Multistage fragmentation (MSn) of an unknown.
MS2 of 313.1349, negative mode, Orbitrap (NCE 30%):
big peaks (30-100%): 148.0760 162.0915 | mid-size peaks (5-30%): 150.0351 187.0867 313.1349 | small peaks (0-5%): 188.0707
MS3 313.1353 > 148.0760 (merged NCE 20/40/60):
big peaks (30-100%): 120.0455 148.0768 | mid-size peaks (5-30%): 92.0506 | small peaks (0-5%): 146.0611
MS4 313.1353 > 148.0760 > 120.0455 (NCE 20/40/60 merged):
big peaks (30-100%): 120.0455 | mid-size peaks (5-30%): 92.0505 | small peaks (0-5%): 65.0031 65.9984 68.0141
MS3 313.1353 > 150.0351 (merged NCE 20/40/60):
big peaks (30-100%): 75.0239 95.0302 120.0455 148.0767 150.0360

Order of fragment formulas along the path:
C18H18FN2O2- -(C9H8FNO)-> C9H10NO- -(C2H4)-> C7H6NO-
- State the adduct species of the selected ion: [M-H]-
- Predicted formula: C18H19FN2O2
- Candidate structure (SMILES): O=C(COc1ccnc2c1CCCC2)NCc1ccccc1F
